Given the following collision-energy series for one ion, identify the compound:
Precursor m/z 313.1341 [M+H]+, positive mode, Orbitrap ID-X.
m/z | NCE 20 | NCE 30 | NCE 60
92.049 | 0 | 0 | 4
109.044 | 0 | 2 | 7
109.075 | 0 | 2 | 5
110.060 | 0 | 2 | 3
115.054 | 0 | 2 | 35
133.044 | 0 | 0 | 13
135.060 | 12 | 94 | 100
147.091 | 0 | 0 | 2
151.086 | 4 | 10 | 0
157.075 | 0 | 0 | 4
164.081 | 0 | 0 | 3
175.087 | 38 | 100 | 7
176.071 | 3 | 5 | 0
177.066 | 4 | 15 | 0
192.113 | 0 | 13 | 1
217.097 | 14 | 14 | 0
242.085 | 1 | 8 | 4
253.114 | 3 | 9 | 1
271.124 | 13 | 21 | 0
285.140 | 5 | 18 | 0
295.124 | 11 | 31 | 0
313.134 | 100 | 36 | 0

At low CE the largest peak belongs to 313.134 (C18H18FN2O2+); by high CE, 135.060 (C9H8F+) is largest.
fragments: 295.124 C18H16FN2O+; 285.140 C17H18FN2O+; 271.124 C16H16FN2O+; 217.097 C12H13N2O2+; 177.066 C9H9N2O2+; 175.087 C10H11N2O+; 151.086 C8H11N2O+; 135.060 C9H8F+
formula: C18H17FN2O2
smiles: CC(=O)Nc1cccc(NC(=O)C2(c3ccc(F)cc3)CC2)c1
